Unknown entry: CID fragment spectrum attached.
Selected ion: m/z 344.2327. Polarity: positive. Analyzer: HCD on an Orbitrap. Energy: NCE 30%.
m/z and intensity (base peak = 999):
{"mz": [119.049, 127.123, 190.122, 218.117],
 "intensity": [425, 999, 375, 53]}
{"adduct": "[M+H]+", "fragments": "218.117 C13H16NO2+; 190.122 C12H16NO+; 127.123 C7H15N2+; 119.049 C8H7O+", "formula": "C20H29N3O2", "rdbe": "8", "smiles": "Cc1ccc(C(=O)NC(C(=O)N2CCN3CCCC3C2)C(C)C)cc1"}
